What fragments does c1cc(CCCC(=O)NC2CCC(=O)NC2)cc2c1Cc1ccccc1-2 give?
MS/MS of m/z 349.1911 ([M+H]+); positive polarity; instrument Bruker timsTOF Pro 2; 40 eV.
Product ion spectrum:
strong (>30%): 98.061 [C5H8NO+] 115.087 [C5H11N2O+] 179.087 [C14H11+] 193.102 [C15H13+] 217.102 [C17H13+] 235.113 [C17H15O+]
medium (5-30%): 178.078 [C14H10+] 207.119 [C16H15+]
